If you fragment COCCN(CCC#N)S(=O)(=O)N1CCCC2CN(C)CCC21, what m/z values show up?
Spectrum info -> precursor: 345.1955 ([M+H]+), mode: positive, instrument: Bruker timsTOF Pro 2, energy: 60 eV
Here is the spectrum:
m/z 70.065; intensity 21; id C4H8N+
m/z 82.065; intensity 44; id C5H8N+
m/z 84.081; intensity 28; id C5H10N+
m/z 86.060; intensity 21; id C4H8NO+
m/z 94.065; intensity 28; id C6H8N+
m/z 96.081; intensity 78; id C6H10N+
m/z 97.076; intensity 19; id C5H9N2+
m/z 99.092; intensity 21; id C5H11N2+
m/z 110.097; intensity 100; id C7H12N+
m/z 122.097; intensity 20; id C8H12N+
m/z 136.113; intensity 25; id C9H14N+
m/z 153.139; intensity 28; id C9H17N2+
